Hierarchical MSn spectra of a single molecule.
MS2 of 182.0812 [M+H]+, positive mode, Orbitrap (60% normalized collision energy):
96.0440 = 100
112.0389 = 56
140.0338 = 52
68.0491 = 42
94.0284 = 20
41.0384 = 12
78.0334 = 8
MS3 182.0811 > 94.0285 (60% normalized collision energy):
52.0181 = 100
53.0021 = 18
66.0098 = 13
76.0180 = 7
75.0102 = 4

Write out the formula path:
C9H12NO3+ -(C4H8O2)-> C5H4NO+
1. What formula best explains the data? C9H11NO3
2. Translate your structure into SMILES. CC(C)Oc1cncc(C(=O)O)c1
3. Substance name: 5-Isopropoxynicotinic acid
